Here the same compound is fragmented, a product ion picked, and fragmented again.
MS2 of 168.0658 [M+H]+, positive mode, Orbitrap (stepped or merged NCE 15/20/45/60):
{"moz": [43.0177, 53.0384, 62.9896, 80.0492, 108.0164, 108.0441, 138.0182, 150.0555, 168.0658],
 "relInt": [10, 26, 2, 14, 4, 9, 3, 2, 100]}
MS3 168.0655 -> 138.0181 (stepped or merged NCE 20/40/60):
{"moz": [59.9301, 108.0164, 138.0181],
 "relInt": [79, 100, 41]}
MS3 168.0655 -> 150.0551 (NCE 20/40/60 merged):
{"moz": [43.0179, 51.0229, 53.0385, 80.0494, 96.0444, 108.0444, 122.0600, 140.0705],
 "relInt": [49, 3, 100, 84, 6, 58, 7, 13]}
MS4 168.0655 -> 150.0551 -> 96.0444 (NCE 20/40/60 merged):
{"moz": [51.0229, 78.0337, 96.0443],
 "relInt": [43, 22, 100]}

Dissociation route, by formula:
C8H10NO3+ -(C2H6)-> C6H4NO3+
C8H10NO3+ -(H2O)-> C8H8NO2+ -(C3H2O)-> C5H6NO+
Formula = C8H9NO3
Smiles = o1c(C2CC2)nc(C(=O)O)c1C
